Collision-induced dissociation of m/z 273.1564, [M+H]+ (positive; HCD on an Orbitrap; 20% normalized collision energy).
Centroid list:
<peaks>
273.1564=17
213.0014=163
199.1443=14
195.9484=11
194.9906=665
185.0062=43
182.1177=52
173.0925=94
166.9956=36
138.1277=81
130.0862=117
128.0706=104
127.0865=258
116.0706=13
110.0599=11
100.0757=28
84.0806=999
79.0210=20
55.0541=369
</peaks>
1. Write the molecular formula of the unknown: C11H20N4O4
2. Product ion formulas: 127.0865 C6H11N2O+, 84.0806 C5H10N+, 55.0541 C4H7+
3. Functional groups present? carboxylic acid, primary amine, carbamate
4. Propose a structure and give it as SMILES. CC1(CCOC(=O)NCCCCC(N)C(=O)O)N=N1
